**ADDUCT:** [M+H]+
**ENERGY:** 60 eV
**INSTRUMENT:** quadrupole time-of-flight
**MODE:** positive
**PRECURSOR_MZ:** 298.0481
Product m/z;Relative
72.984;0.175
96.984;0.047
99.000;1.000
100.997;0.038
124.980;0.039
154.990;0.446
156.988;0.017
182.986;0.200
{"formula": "C13H12ClNO5", "smiles": "O=C(O)C1CCCN1C(=O)c1cc(Cl)c2c(c1)OCO2"}
